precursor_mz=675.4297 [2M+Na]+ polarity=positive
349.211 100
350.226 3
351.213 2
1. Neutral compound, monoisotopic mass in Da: 326.2206
2. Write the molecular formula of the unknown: C17H30N2O4
3. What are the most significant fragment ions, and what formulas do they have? 349.211 C17H30N2NaO4+
4. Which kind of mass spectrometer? Bruker timsTOF Pro 2
5. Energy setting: 40 eV
6. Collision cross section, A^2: 250.5
